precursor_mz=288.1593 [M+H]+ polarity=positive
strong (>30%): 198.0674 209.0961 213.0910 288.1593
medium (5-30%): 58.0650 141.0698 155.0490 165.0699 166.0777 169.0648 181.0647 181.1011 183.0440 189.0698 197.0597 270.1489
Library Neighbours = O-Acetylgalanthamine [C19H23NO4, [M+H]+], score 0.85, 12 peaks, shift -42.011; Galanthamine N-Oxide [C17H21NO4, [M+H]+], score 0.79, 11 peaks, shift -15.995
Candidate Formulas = C17H21NO3 (-0.4 ppm), C9H23ClFN5O2 (-1.4 ppm), C14H22FNO4 (-4.4 ppm); 12 CHNOPSFCl formulas within 5 ppm
Formula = C17H21NO3
Fragments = 213.0910 C14H13O2+, 209.0961 C15H13O+, 198.0674 C13H10O2+
Np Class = Alkaloids; Tyrosine alkaloids; Amarylidaceae alkaloids
Name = Epigalantamine
Smiles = COc1ccc2c3c1OC1CC(O)C=CC31CCN(C)C2
Reported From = Narcissus confusus, Lycoris sanguinea, Lycoris radiata, Leucojum aestivum and others
Instrument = Orbitrap ID-X, MSn scans merged into one pseudo-MS2
Collision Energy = merged NCE 20/30/40/60
